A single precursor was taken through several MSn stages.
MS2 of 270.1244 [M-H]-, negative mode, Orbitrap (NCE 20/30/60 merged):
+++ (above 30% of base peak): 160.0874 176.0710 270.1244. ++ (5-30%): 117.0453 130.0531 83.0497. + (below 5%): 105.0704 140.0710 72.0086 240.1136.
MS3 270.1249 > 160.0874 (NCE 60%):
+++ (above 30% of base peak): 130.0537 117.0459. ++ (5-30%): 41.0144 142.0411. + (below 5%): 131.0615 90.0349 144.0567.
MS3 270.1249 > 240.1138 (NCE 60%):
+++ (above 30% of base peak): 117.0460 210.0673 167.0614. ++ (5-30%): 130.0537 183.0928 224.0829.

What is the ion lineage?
C15H16N3O2- -(C6H6O2)-> C9H10N3-
C15H16N3O2- -(CH2O)-> C14H14N3O-
Question: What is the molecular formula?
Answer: C15H17N3O2
Question: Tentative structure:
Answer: O1CCC(C(=O)N(C)Cc2nc3ccccc3[nH]2)=C1C
